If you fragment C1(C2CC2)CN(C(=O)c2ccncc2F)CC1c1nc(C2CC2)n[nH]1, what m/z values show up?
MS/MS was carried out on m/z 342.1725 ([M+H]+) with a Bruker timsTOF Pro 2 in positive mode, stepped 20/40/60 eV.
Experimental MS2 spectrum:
69.0146 2
76.0191 4
96.0250 22
110.0718 4
122.0720 2
123.0797 2
124.0199 45
136.0876 4
148.0877 4
160.0877 3
174.1029 5
186.1036 3
187.1104 2
189.1158 6
190.1339 17
202.1347 14
342.1732 100
CCS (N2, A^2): 179.2
